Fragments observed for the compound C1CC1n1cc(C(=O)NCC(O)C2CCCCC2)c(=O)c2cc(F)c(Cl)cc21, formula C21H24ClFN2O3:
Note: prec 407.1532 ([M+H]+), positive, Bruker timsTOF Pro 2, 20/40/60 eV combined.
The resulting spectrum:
strong (>30%): 264.0229
medium (5-30%): 281.0482 282.0344 293.0491 389.1429 407.1536
weak (<5%): 67.0544 109.1015 196.0329
